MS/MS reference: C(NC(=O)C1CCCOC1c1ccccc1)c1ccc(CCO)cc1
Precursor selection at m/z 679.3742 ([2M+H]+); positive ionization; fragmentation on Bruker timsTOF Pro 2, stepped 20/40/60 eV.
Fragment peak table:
105.0703 84 C8H9+
135.0813 319 C9H11O+
145.1032 338 C11H13+
150.0914 35 C9H12NO+
157.1023 39 C12H13+
261.1622 44
279.1745 41
340.1915 999 C21H26NO3+
